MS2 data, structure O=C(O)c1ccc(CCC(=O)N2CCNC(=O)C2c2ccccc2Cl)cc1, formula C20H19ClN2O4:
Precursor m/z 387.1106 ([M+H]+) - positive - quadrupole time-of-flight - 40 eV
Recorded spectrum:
77.039 (18%) = C6H5+, 99.056 (36%) = C4H7N2O+, 103.054 (22%) = C8H7+, 117.034 (14%) = C8H5O+, 125.014 (2%), 125.072 (10%) = C6H9N2O+, 131.050 (100%) = C9H7O+, 135.042 (6%), 135.046 (10%) = C8H7O2+, 140.027 (59%) = C7H7ClN+, 149.062 (12%) = C9H9O2+, 150.062 (15%), 154.040 (3%), 175.087 (12%) = C10H11N2O+, 183.068 (27%) = C9H12ClN2+, 209.047 (5%) = C10H10ClN2O+, 215.061 (6%), 220.096 (96%) = C12H14NO3+, 262.012 (4%), 324.080 (10%) = C19H15ClNO2+
Ion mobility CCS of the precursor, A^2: 186.5
